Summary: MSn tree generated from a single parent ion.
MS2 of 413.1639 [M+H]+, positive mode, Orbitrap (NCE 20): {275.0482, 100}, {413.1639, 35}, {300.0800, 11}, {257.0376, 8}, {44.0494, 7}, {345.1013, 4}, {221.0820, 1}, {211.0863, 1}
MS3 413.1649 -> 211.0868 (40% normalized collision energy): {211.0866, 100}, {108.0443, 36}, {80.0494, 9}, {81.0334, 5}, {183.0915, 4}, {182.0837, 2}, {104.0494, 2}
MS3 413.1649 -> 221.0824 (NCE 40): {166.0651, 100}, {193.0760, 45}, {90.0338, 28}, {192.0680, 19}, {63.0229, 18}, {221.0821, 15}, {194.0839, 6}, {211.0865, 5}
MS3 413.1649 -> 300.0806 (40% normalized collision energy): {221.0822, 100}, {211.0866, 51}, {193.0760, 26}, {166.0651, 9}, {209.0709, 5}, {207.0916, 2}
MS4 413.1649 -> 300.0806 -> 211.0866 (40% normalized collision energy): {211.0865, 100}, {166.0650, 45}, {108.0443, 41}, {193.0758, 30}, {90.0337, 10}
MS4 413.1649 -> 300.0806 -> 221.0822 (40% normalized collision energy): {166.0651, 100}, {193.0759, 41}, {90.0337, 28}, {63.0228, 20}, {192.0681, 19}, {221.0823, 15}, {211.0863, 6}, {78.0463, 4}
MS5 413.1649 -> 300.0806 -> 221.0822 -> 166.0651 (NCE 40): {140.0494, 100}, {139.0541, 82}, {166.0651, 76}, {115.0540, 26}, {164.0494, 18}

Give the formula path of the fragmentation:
C21H25N4O3S+ -(C6H11NO)-> C15H14N3O2S+
Formula	C21H24N4O3S
Smiles	CN(CC(=O)NC1CCCC1)S(=O)(=O)c1ccc2nc(-c3ccccc3)[nH]c2c1
Name	N-CYCLOPENTYL-2-(N-METHYL2-PHENYL-1H-1,3-BENZODIAZOLE-5-SULFONAMIDO)ACETAMIDE
